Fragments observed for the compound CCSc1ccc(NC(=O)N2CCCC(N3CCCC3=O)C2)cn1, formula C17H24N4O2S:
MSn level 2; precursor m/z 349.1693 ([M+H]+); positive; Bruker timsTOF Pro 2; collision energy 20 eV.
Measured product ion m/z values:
{169.1345, 100} [C9H17N2O+] {181.0440, 41} [C8H9N2OS+] {183.0403, 2} {195.1139, 2} [C10H15N2O2+] {349.1698, 7} [C17H25N4O2S+]
